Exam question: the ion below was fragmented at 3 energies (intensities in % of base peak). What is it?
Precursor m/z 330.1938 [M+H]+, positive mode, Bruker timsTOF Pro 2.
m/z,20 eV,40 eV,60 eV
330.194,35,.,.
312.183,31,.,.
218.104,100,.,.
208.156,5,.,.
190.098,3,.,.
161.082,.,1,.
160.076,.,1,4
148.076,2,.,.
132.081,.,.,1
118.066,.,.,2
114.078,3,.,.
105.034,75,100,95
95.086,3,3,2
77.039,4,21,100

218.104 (C10H12N5O+) dominates at low energy and 77.039 (C6H5+) at high energy.
Fragmentation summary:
312.183 C17H22N5O+; 218.104 C10H12N5O+; 105.034 C7H5O+; 77.039 C6H5+
Give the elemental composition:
C17H23N5O2
Name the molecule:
N-({2-[(1-hydroxycyclohexyl)methyl]-2H-1,2,3,4-tetrazol-5-yl}methyl)-N-methylbenzamide
Proposed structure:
CN(Cc1nnn(CC2(O)CCCCC2)n1)C(=O)c1ccccc1
